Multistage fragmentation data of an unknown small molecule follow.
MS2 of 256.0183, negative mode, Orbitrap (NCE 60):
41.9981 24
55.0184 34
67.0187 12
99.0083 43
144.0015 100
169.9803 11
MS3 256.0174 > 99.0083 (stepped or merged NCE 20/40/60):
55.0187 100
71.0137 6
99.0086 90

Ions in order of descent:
C11H8ClFNO3- -(C7H5ClFN)-> C4H3O3-
So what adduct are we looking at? [M-H]-. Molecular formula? C11H9ClFNO3. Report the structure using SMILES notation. c1(F)cc(N2CC(C(=O)O)CC2=O)ccc1Cl. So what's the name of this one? 1-(4-chloro-3-fluorophenyl)-5-oxopyrrolidine-3-carboxylic acid.
